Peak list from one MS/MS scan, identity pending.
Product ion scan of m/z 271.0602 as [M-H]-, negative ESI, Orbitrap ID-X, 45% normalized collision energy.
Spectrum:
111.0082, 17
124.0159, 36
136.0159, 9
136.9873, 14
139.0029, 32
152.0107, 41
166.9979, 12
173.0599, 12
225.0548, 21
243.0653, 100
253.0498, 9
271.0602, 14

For [M-H]- the neutral molecule weighs 271.0602 + 1.0073 = 272.0675.
Tolerance 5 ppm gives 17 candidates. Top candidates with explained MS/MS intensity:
C9H13N4O4P +0.1 ppm, 53%
C13H14F2O2S -2.9 ppm, 97%
C15H12O5 -3.7 ppm, 100%
C7H14ClFN4O4 -4.7 ppm, 79%
Chosen: C15H12O5. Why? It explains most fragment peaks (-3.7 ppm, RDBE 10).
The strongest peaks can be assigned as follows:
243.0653 C14H11O4-, loss of carbon monoxide (CO)
225.0548 C14H9O3-, loss of CH2O2
166.9979 C7H3O5-, loss of C8H8
152.0107 C7H4O4-, loss of C8H7O
139.0029 C6H3O4-, loss of C9H8O
136.9873 C6HO4-, loss of C9H10O
136.0159 C7H4O3-, loss of C8H7O2
124.0159 C6H4O3-, loss of C9H7O2
111.0082 C5H3O3-, loss of C10H8O2
Parts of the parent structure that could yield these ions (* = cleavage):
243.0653 *CC(Oc1cc(O)c(O)c(O)c1*)c1ccccc1
166.9979 *Oc1cc(O)c(O)c(O)c1C(*)=O
152.0107 *C(=O)c1c(*)cc(O)c(O)c1O
139.0029 *Oc1cc(O)c(O)c(O)c1*
Spectrum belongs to (2S)-dihydrobaicalein (C15H12O5); structure given as O=C1CC(c2ccccc2)Oc2cc(O)c(O)c(O)c21.
What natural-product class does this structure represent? Shikimates and Phenylpropanoids / Flavonoids / Flavanones
Reported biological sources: Scutellaria scandens, Scutellaria galericulata
